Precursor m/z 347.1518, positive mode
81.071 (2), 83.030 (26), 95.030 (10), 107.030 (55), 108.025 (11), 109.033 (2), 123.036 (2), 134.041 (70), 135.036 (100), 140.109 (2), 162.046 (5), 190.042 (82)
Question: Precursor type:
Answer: [M+H]+
Question: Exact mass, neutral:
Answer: 346.1441
Question: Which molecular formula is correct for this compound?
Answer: C17H19FN4O3
Question: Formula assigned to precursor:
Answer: C17H20FN4O3+
Question: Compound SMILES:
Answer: O=C(O)CCC1CCCCN1C(=O)c1cnn(-c2ccc(F)cc2)n1
Question: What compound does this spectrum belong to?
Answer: 3-{1-[2-(4-fluorophenyl)-2H-1,2,3-triazole-4-carbonyl]piperidin-2-yl}propanoic acid
Question: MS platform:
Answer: Bruker timsTOF Pro 2
Question: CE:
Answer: 60 eV
Question: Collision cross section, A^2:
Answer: 256.8
